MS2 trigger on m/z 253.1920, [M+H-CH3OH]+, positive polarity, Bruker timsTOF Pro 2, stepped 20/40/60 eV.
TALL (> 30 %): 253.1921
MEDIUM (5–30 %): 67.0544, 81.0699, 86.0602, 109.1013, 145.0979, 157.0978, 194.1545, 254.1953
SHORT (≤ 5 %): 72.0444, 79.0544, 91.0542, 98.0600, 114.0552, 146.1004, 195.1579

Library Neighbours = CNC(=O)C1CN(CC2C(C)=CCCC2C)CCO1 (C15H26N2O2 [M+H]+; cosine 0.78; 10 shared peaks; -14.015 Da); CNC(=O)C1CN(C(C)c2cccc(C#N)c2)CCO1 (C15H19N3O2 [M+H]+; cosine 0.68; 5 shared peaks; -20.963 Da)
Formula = C15H28N2O3
Fragments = 194.1545 C12H20NO+, 157.0978 C7H13N2O2+, 145.0979 C6H13N2O2+, 109.1013 C8H13+, 86.0602 C4H8NO+, 81.0699 C6H9+, 79.0544 C6H7+, 67.0544 C5H7+
Rdbe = 3
Smiles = CNC(=O)C1CN(CC2(OC)CCCCCC2)CCO1
